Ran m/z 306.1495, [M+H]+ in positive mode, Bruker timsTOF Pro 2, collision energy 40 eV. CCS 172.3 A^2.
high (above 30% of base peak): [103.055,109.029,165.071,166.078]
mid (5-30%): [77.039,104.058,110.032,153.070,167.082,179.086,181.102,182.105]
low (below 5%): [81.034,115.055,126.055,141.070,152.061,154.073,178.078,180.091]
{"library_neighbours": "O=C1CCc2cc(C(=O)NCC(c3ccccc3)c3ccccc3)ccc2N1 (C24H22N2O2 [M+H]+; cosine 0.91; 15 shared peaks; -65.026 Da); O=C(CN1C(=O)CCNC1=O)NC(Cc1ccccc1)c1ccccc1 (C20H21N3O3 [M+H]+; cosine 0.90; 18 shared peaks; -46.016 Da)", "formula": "C20H19NO2", "precursor_ion": "C20H20NO2+", "fragments": "181.102 C14H13+; 179.086 C14H11+; 178.078 C14H10+; 166.078 C13H10+; 165.071 C13H9+; 109.029 C6H5O2+; 103.055 C8H7+; 77.039 C6H5+", "smiles": "Cc1ccoc1C(=O)NCC(c1ccccc1)c1ccccc1"}
